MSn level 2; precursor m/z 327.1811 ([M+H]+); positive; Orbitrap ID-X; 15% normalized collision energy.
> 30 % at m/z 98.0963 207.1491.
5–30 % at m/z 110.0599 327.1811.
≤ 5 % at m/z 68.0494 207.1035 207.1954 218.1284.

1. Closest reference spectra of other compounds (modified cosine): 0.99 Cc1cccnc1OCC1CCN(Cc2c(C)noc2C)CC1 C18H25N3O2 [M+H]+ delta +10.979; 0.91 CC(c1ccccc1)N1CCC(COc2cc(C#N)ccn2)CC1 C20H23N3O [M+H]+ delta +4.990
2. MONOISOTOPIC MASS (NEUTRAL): 326.1743
3. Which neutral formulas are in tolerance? C18H30OS2 (0.0 ppm), C15H26ClF3N2 (+0.5 ppm), C10H26N6O4S (+0.6 ppm), C18H22N4O2 (-1.4 ppm), C11H27FN6S2 (+4.8 ppm); 18 CHNOPSFCl formulas within 5 ppm
4. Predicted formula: C18H22N4O2
5. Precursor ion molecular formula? C18H23N4O2+
6. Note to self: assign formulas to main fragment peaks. 207.1491 C12H19N2O+; 110.0599 C6H8NO+; 98.0963 C6H12N+
7. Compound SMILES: Cc1noc(C)c1CN1CCC(COc2cc(C#N)ccn2)CC1
